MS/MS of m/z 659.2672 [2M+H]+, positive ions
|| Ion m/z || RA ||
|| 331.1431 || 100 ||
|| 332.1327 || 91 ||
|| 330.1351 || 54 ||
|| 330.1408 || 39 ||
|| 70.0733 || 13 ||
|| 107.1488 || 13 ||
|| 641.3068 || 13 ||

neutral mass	329.1295
formula	C18H20ClN3O
instrument	Bruker timsTOF Pro 2
collision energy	20 eV
ccs	248.8
